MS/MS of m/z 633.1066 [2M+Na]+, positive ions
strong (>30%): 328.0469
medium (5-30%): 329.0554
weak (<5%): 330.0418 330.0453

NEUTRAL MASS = 305.0583
FORMULA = C12H11N5O3S
INSTRUMENT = Bruker timsTOF Pro 2
COLLISION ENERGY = 20 eV
CCS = 243.0
